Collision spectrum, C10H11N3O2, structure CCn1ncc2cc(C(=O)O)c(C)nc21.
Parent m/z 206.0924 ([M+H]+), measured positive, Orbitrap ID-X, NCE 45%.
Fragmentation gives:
79.0538 (3)  94.0647 (4)
105.0443 (3)  122.0596 (9)
132.0552 (27) [C7H6N3+]  134.0708 (4) [C7H8N3+]
136.0501 (4) [C6H6N3O+]  150.0545 (9)
160.0500 (41) [C8H6N3O+]  160.0865 (3) [C9H10N3+]
178.0607 (100) [C8H8N3O2+]  206.0920 (6) [C10H12N3O2+]
